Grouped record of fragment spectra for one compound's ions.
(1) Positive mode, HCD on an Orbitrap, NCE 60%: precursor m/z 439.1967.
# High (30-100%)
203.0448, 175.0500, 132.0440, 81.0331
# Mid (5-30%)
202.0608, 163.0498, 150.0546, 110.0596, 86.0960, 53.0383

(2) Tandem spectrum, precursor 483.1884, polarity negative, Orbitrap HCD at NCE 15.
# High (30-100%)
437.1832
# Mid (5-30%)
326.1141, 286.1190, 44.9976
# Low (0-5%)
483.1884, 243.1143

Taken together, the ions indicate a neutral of 438.1894 from 439.1967 as [M+H]+, 438.1902 from 483.1884 as [M+HCOO]-.
formula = C23H26N4O5
fragments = from the [M+HCOO]- precursor, 437.1832 C23H25N4O5-, 326.1141 C17H16N3O4-, 286.1190 C15H16N3O3-
smiles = O=C(CCn1c(=O)c2ccccc2n(CC(=O)NC2CCCC2)c1=O)NCc1ccco1
